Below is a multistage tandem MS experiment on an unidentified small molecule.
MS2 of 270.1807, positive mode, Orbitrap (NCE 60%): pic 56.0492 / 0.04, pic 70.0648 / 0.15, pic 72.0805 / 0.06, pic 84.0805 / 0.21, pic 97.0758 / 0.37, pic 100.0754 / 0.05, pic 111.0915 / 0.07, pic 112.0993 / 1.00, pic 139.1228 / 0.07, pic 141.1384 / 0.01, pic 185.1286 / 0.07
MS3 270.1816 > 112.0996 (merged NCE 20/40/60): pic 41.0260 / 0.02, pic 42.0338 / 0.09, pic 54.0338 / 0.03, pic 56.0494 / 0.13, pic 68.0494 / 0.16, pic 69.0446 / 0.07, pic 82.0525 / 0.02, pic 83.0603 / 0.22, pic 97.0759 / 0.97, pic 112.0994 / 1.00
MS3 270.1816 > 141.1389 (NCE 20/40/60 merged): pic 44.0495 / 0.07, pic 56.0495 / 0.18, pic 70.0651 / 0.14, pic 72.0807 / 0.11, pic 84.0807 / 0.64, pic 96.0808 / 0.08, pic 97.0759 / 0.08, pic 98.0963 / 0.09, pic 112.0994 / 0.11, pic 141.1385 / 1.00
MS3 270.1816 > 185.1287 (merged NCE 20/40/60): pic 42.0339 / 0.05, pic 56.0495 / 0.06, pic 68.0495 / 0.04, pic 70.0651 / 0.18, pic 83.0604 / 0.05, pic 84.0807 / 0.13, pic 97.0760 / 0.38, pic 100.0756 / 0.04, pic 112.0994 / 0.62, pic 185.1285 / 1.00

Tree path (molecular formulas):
C13H24N3O3+ -(C7H12NO3)-> C6H12N2+
C13H24N3O3+ -(C5H7NO3)-> C8H17N2+
C13H24N3O3+ -(C4H7NO)-> C9H17N2O2+
{"adduct": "[M+H]+", "formula": "C13H23N3O3", "smiles": "CC(C(=O)O)N1CCN(C(C)C(=O)NC2CC2)CC1"}
